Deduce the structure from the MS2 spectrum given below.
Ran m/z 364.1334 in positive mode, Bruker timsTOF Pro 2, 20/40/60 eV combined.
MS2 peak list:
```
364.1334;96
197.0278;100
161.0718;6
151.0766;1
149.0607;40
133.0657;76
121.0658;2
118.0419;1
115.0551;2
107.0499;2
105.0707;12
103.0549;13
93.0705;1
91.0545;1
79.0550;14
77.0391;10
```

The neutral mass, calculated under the [M+H]+ assumption, is 364.1334 - 1.0073 = 363.1261 Da.
Of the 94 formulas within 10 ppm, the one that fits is C17H21N3O4S (+2.3 ppm, RDBE 9).
Main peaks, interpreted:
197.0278 C9H9O3S+, loss of C8H13N3O
133.0657 C9H9O+, loss of C8H13N3O3S
105.0707 C8H9+, loss of C9H13N3O4S
103.0549 C8H7+, loss of C9H15N3O4S
79.0550 C6H7+, loss of C11H15N3O4S
77.0391 C6H5+, loss of C11H17N3O4S; phenyl
Structural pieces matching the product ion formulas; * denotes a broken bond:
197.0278 *S(=O)(=O)c1ccc2c(c1)CC(C)O2
133.0657 *c1ccc2c(c1)CC(C)O2
The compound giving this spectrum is N-(5-cyclohexyl-1,3,4-oxadiazol-2-yl)-2-methyl-2,3-dihydro-1-benzofuran-5-sulfonamide, C17H21N3O4S, SMILES CC1Cc2cc(S(=O)(=O)Nc3nnc(C4CCCCC4)o3)ccc2O1.
Mirror-image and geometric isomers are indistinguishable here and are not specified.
